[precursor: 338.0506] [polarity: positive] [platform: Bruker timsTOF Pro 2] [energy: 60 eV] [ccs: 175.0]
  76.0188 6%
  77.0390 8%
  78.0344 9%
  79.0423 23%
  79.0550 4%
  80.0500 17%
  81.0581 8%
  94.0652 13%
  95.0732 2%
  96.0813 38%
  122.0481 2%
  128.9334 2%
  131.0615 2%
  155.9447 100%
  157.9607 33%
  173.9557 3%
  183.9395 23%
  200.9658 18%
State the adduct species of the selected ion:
[M+H]+
Identify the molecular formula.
C14H16BrN3O2
Connectivity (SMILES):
Cc1noc(C)c1C(C)(C)NC(=O)c1cncc(Br)c1
Identity:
5-bromo-N-[2-(3,5-dimethyl-1,2-oxazol-4-yl)propan-2-yl]pyridine-3-carboxamide
